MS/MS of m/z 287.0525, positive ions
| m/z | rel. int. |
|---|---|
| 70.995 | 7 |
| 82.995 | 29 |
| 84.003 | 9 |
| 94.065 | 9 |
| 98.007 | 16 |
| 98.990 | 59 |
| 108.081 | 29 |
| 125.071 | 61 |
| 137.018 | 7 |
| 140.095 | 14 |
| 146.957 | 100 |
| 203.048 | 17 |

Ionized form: [M+H]+. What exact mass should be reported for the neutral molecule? 286.0446. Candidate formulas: C11H6N6O4 (+0.6 ppm), C11H14N2O3S2 (+2.2 ppm), C9H5F3N6O2 (+9.1 ppm); 52 CHNOPSFCl formulas within 10 ppm. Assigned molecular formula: C11H14N2O3S2. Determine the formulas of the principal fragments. 203.048 C7H11N2O3S+; 146.957 C4H3O2S2+; 140.095 C7H12N2O+; 125.071 C6H9N2O+; 108.081 C7H10N+; 94.065 C6H8N+; 84.003 C4H4S+; 82.995 C4H3S+. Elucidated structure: CC(C)(C)c1cc(NS(=O)(=O)c2cccs2)no1. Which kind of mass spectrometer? Bruker timsTOF Pro 2. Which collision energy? 40 eV. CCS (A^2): 162.9.
